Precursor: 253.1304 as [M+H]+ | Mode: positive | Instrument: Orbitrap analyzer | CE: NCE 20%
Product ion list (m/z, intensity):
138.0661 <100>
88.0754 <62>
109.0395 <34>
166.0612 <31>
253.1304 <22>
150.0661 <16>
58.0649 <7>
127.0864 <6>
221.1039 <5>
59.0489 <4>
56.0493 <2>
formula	C11H16N4O3
smiles	C1(=O)CN(C(=O)c2ccnn2C)CN1CCOC
